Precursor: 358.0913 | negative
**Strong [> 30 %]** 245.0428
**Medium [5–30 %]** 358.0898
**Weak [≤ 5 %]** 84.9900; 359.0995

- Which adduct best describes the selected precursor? [M-H]-
- Formula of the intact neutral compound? C16H16F3NO5
- What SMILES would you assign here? O=C(O)C1COCCN1C(=O)C1CC1c1ccccc1OC(F)(F)F
- Which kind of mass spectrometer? Bruker timsTOF Pro 2
- Collision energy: 20 eV
- CCS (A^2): 186.4
